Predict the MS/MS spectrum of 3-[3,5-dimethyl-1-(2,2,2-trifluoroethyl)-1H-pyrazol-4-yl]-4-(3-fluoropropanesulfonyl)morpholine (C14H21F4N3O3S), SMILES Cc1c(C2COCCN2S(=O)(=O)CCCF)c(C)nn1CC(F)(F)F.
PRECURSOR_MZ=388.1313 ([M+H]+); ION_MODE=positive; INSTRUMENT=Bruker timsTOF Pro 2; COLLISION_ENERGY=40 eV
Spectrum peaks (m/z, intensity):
strong (>30%): 84.0444 180.1137 205.0865 248.1003
medium (5-30%): 150.0530 150.1025 179.0794 190.0597 191.0796 192.0867 204.0764 206.0905 210.0597 218.0915 221.0902 232.1054 234.0847 262.1165 264.1317 388.1323
Ion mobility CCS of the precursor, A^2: 178.8
